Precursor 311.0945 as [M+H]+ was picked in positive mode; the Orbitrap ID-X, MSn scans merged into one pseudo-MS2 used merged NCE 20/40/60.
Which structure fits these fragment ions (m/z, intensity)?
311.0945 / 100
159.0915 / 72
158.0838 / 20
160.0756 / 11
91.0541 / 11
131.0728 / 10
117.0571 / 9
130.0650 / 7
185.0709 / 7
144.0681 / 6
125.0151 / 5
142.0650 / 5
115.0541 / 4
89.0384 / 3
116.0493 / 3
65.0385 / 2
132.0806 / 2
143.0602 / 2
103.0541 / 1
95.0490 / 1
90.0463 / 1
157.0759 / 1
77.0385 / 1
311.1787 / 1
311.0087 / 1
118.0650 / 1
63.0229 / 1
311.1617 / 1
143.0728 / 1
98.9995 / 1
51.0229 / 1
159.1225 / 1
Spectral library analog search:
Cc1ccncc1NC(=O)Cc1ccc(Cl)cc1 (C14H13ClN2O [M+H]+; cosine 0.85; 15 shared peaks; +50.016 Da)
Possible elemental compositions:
C18H15ClN2O (-0.2 ppm), C9H17F3O8 (-1.1 ppm), C14H16FN2O3P (-3.3 ppm), C15H16ClFN2O2 (-3.9 ppm), C13H15ClF4N2 (+4.0 ppm); 30 CHNOPSFCl formulas within 5 ppm
Predicted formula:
C18H15ClN2O
For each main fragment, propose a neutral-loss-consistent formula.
185.0709 C11H9N2O+; 159.0915 C10H11N2+; 158.0838 C10H10N2+; 144.0681 C9H8N2+; 130.0650 C9H8N+; 125.0151 C7H6Cl+; 117.0571 C8H7N+; 91.0541 C7H7+
Does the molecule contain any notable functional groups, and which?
amide; benzene ring; pyridine; aryl chloride
Which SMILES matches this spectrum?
Cc1ccc2c(NC(=O)Cc3ccc(Cl)cc3)cccc2n1
